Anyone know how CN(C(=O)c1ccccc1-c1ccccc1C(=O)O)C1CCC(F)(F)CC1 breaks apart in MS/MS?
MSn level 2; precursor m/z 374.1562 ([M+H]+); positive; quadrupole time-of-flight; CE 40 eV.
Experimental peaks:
- 99.061, int 100
- 181.065, int 39
- 238.087, int 36
- 194.097, int 15
- 79.054, int 14
- 156.082, int 6
- 77.039, int 5
- 119.067, int 4
- 153.070, int 3
